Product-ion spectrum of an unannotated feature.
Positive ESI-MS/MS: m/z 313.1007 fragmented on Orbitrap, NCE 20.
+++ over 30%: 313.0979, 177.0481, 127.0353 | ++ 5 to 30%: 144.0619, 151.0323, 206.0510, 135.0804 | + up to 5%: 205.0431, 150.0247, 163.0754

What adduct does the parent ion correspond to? [M+H]+
Assigned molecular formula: C17H16N2O2S
Compound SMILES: Cc1ccccc1OC(C)C(=O)Nc1nc2ccccc2s1
